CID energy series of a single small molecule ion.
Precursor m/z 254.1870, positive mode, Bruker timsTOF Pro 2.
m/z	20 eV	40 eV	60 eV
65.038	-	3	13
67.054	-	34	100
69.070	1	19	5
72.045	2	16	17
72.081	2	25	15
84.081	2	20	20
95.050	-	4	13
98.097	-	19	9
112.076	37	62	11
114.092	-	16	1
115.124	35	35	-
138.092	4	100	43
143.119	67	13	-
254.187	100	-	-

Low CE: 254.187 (C13H24N3O2+) most intense. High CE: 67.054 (C5H7+) most intense.
{"adduct": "[M+H]+", "fragments": "143.119 C7H15N2O+, 138.092 C8H12NO+, 115.124 C6H15N2+, 114.092 C6H12NO+, 112.076 C6H10NO+, 98.097 C6H12N+, 95.050 C6H7O+, 84.081 C5H10N+", "formula": "C13H23N3O2", "name": "4-(3-aminocyclopentanecarbonyl)-3-(propan-2-yl)piperazin-2-one", "smiles": "CC(C)C1C(=O)NCCN1C(=O)C1CCC(N)C1"}
